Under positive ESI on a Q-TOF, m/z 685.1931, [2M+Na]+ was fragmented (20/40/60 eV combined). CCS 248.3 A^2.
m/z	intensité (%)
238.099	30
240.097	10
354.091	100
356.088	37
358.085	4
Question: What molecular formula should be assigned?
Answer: C15H22ClNO3S
Question: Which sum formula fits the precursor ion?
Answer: C30H44Cl2N2NaO6S2+
Question: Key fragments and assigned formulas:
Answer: 238.099 C13H17ClNO+
Question: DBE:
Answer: 5
Question: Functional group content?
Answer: amide; sulfone; benzene ring; aryl chloride
Question: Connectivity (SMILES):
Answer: CCN(C(=O)c1ccc(Cl)cc1C)C(C)CS(=O)(=O)CC
